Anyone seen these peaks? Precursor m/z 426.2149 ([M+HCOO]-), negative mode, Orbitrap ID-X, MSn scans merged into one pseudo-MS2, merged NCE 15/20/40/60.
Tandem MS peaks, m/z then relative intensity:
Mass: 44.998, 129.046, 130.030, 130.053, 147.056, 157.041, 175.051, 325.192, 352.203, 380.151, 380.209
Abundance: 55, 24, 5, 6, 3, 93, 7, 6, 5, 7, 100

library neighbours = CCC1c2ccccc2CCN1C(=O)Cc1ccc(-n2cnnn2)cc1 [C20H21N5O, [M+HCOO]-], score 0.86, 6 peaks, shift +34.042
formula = C21H27N5O2
precursor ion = C22H28N5O4-
smiles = CC1(C)CN(C(=O)Cc2ccc(-n3cnnn3)cc2)CC2(CC3CCC2C3)O1
